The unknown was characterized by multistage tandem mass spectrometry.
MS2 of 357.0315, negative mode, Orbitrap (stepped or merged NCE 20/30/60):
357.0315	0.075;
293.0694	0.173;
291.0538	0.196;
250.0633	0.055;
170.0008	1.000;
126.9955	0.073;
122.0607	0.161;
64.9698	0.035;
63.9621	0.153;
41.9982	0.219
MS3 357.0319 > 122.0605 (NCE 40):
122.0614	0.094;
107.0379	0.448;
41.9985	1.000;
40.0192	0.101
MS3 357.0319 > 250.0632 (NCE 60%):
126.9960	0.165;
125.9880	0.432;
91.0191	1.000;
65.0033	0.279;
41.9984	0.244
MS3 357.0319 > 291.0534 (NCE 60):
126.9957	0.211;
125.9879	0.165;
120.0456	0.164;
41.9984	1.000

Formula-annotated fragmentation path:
C14H14ClN2O5S- -(C7H6ClNO4S)-> C7H8NO-
C14H14ClN2O5S- -(CHNO3S)-> C13H13ClNO2-
C14H14ClN2O5S- -(H2O2S)-> C14H12ClN2O3-
adduct: [M-H]-
formula: C14H15ClN2O5S
smiles: NC(=O)C1CCS(=O)(=O)C12CN(C(=O)c1ccc(Cl)c(O)c1)C2
name: 2-(4-chloro-3-hydroxybenzoyl)-5,5-dioxo-5lambda6-thia-2-azaspiro[3.4]octane-8-carboxamide
